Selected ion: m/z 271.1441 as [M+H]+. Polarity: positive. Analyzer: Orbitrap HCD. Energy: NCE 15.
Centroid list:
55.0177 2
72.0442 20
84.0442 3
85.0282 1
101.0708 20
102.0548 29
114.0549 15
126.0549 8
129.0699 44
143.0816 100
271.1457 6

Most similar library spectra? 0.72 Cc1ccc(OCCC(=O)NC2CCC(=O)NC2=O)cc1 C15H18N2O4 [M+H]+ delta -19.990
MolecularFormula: C16H18N2O2
Assign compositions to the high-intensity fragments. 143.0816 C6H11N2O2+, 129.0699 C10H9+, 114.0549 C5H8NO2+, 101.0708 C4H9N2O+, 72.0442 C3H6NO+
Annotated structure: CC(=O)N1CC(C(=O)N2C3CCC2c2ccccc23)C1
